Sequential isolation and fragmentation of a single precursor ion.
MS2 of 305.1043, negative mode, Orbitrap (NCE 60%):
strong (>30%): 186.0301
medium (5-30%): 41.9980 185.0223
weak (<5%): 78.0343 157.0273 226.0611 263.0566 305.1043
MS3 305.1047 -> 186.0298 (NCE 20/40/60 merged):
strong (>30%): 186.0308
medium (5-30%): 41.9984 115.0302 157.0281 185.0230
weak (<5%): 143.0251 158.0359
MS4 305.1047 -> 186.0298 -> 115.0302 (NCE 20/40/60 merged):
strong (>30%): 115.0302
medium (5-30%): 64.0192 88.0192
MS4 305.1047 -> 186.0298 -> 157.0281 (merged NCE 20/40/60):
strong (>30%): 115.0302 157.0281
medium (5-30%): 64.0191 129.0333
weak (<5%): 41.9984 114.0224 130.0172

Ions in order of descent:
C17H13N4O2- -(C8H9N)-> C9H4N3O2- -(C2HNO2)-> C7H3N2-
C17H13N4O2- -(C8H9N)-> C9H4N3O2- -(CHO)-> C8H3N3O-
{"adduct": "[M-H]-", "formula": "C17H14N4O2", "smiles": "O=C(Nc1ccc2ncn(C3CC3)c(=O)c2c1)c1cccnc1"}
